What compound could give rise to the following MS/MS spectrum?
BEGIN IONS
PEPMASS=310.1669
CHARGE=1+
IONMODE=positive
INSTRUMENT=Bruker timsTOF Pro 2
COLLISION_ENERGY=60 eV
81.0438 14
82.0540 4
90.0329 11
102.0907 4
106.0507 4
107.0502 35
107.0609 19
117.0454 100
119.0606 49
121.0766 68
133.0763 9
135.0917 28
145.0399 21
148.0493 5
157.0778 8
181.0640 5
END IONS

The [M+H]+ assignment implies a neutral mass of 310.1669 - 1.0073 = 309.1596 Da.
Even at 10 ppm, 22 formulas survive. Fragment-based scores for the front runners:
C14H20FN5O2 -1.6 ppm, 98%
C17H19N5O +2.1 ppm, 99%
C15H24N3O2P -3.2 ppm, 98%
Fragment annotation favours C17H19N5O, with a +2.1 ppm error and RDBE of 11.
Here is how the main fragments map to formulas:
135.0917 C8H11N2+, loss of C9H9N3O
121.0766 C7H9N2+, loss of C10H11N3O
119.0606 C7H7N2+, loss of C10H13N3O
117.0454 C7H5N2+, loss of C10H15N3O
107.0502 C7H7O+, loss of C10H13N5
Best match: CN(CC1CCn2ccnc2C1)C(=O)c1cccc2nccn12 [C17H19N5O]
